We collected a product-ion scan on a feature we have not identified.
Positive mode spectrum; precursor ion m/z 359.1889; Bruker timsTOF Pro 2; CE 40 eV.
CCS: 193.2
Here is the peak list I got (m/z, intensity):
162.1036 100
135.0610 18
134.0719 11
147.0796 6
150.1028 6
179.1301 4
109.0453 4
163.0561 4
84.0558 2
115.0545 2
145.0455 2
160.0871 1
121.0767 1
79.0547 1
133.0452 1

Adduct [M+H]+ -> M = 359.1889 - 1.0073 = 358.1816 Da
10 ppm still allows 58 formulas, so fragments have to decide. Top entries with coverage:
C16H24F2N4O3 -0.1 ppm, 99%
C12H23FN10S +1.2 ppm, 100%
C17H28FN2O3P -1.5 ppm, 99%
C19H26N4OS -3.1 ppm, 100%
C19H23FN4O2 +3.1 ppm, 100%
Coverage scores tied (C19H23FN4O2, C12H23FN10S); formula set to C19H23FN4O2 (+3.1 ppm, RDBE 10).
Annotated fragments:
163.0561 C10H8FO+, loss of C9H16N4O
150.1028 C8H12N3+, loss of C11H12FNO2
147.0796 C10H11O+, loss of C9H13FN4O
135.0610 C9H8F+, loss of C10H16N4O2
109.0453 C7H6F+, loss of C12H18N4O2; fluorobenzyl
For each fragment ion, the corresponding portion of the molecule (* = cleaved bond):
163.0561 *C(=O)CC=Cc1ccc(F)cc1
150.1028 *C1CC(c2nnc(C)[nH]2)CC1*
147.0796 *C(=O)CC=Cc1ccc(*)cc1
135.0610 *CC=Cc1ccc(F)cc1
Record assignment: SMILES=Cc1nnc(C2CC(O)C(CNC(=O)CC=Cc3ccc(F)cc3)C2)[nH]1; formula=C19H23FN4O2
